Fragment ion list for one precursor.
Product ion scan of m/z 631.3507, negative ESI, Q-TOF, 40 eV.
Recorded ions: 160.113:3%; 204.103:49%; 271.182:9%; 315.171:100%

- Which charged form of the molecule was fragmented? [2M-H]-
- Formula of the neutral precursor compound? C18H24N2O3
- Best-matching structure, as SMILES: CC1CC1CNC(=O)N1CCC(c2ccccc2C(=O)O)CC1
- Name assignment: 2-(1-{[(2-methylcyclopropyl)methyl]carbamoyl}piperidin-4-yl)benzoic acid
